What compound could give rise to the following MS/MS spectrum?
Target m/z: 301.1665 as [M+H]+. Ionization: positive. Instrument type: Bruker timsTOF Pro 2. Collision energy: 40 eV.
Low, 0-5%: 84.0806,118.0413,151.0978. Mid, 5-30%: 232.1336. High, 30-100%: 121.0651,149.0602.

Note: [M+H]+ assumed; M = 301.1665 - 1.0073 = 300.1592 Da.
Taking C16H20N4O2 from the 25 candidates at 10 ppm (+2.0 ppm error, RDBE 9).
Annotated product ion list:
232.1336 C14H18NO2+, loss of C2H3N3
149.0602 C9H9O2+, loss of C7H12N4
121.0651 C8H9O+, loss of C8H12N4O
Final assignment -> methyl 4-{[2-(4H-1,2,4-triazol-3-yl)piperidin-1-yl]methyl}benzoate, C16H20N4O2, COC(=O)c1ccc(CN2CCCCC2c2nnc[nH]2)cc1
